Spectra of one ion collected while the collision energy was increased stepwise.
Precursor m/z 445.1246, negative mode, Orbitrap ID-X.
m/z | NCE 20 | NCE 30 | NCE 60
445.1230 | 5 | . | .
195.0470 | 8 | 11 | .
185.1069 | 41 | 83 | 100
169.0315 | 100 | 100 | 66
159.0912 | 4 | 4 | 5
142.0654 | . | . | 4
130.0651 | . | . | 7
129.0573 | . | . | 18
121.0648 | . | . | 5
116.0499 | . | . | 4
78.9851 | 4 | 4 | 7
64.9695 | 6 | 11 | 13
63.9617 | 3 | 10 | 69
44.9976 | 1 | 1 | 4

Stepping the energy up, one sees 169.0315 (C8H9O2S-) lose its lead to 185.1069 (C12H13N2-).
1. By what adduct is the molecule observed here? [M-H]-
2. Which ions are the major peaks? 185.1069 C12H13N2-, 169.0315 C8H9O2S-, 129.0573 C9H7N-, 64.9695 HO2S-, 63.9617 O2S-
3. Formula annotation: C22H26N2O4S2
4. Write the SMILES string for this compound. CCc1ccc(S(=O)(=O)C2CS(=O)(=O)CC2NCCc2c[nH]c3ccccc23)cc1
